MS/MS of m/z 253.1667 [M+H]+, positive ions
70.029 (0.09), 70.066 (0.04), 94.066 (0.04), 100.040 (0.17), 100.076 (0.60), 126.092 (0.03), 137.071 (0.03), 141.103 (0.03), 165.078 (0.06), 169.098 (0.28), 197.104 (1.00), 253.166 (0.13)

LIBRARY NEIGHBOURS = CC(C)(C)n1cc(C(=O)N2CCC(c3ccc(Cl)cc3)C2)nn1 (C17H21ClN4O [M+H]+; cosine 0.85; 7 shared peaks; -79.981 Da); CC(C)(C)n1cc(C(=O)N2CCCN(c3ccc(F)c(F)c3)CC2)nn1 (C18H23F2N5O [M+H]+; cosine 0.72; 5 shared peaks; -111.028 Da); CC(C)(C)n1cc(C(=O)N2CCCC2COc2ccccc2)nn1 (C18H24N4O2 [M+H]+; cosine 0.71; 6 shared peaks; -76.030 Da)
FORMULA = C12H20N4O2
DIAGNOSTIC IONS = 70.066 = pyrrolinium (proline/pyrrolidine immonium)
RDBE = 5
SMILES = COC1CCN(C(=O)c2cn(C(C)(C)C)nn2)C1
INSTRUMENT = Bruker timsTOF Pro 2
COLLISION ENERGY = 20 eV
CCS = 159.6
